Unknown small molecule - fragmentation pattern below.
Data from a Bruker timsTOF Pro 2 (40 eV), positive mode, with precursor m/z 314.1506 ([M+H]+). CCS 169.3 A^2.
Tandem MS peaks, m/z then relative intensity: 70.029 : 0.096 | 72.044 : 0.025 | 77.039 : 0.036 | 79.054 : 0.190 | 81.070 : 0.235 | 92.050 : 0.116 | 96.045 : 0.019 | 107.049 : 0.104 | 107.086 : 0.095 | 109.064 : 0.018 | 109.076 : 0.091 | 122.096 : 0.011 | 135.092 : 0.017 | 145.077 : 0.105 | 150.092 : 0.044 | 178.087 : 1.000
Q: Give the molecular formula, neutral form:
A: C17H19N3O3
Q: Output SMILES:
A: CC(C(=O)NCc1ccccn1)N1C(=O)C2CC=CCC2C1=O
